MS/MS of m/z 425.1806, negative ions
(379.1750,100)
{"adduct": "[M+HCOO]-", "neutral_mass": "380.1824", "formula": "C19H23F3N4O", "groups": "tertiary amine; benzene ring; piperidine; pyrimidine; trifluoromethyl", "smiles": "FC(F)(F)c1nc(NC2CCN(CC3CCCO3)CC2)c2ccccc2n1", "instrument": "Orbitrap ID-X", "collision_energy": "NCE 30%"}
